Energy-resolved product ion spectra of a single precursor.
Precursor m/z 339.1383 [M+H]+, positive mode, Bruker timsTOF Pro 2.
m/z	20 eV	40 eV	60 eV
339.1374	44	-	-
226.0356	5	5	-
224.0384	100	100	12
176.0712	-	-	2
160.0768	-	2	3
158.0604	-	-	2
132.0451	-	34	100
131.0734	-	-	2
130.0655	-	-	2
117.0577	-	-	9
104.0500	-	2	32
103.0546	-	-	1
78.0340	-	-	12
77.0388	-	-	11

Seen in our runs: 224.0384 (C10H10NO3S+) tops the low-energy scan, 132.0451 (C8H6NO+) tops the high-energy scan.
Label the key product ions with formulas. 224.0384 C10H10NO3S+; 132.0451 C8H6NO+; 104.0500 C7H6N+; 78.0340 C5H4N+; 77.0388 C6H5+
What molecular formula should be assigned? C16H22N2O4S
Inferred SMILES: CC1CN(C(=O)c2ccc(N3CCCS3(=O)=O)cc2)CC(C)O1
Name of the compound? 2-[4-(2,6-dimethylmorpholine-4-carbonyl)phenyl]-1lambda6,2-thiazolidine-1,1-dione
